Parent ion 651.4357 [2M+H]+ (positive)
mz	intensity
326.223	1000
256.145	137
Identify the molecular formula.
C20H27N3O
Suggested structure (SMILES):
Cc1cnccc1CNC(=O)c1cccc(NC(C)C(C)C)c1C
Instrument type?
Bruker timsTOF Pro 2
Collision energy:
40 eV
CCS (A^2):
268.9
